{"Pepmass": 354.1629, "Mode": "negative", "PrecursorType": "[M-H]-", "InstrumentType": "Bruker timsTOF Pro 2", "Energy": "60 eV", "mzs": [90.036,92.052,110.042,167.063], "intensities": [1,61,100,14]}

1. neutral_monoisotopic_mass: 355.1696
2. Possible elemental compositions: C20H22FN3O2 (+1.6 ppm), C15H22F5N3O (+5.3 ppm), C19H30ClNOS (-9.8 ppm); 49 CHNOPSFCl formulas within 10 ppm
3. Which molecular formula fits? C20H22FN3O2
4. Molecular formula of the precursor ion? C20H21FN3O2-
5. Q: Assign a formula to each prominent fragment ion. 167.063 C8H8FN2O-; 110.042 C6H5FN-
6. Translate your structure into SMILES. O=C(CN1CCC(C(=O)Nc2ccccc2)CC1)Nc1ccc(F)cc1
